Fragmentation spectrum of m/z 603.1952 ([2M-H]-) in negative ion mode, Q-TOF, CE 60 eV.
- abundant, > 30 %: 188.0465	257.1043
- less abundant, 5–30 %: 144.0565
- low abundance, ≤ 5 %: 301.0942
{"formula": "C14H14N4O4", "fragments": "301.0942 C14H13N4O4-; 257.1043 C13H13N4O2-; 144.0565 C8H6N3-", "smiles": "O=C(O)C1COCCN1C(=O)c1cccc(-c2ncn[nH]2)c1"}
